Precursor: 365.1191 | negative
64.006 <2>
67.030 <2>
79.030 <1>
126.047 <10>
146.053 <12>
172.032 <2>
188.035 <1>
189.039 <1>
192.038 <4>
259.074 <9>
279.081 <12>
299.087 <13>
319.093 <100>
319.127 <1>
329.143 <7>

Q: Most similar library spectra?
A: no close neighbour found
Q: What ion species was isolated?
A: [M+Cl]-
Q: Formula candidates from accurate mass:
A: C14H20F2N4O3 (-2.0 ppm), C16H24ClFN2O2 (-4.0 ppm), C12H20ClFN8 (+4.1 ppm); 23 CHNOPSFCl formulas within 5 ppm
Q: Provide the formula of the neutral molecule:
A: C14H20F2N4O3
Q: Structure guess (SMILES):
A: Cn1ncc(NC(=O)N2CCOC(C3CCCO3)C2)c1C(F)F
Q: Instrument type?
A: Orbitrap ID-X
Q: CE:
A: merged NCE 15/20/60
